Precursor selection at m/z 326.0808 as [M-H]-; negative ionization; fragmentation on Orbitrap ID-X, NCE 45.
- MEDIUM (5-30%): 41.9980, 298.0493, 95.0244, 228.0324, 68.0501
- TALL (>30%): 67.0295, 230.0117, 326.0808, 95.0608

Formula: C16H14ClN5O
Rdbe: 12
Groups: amide, benzene ring, pyrazole, pyrimidine, aryl chloride
Smiles: CCn1ccc(C(=O)Nc2cnc(-c3cccc(Cl)c3)nc2)n1
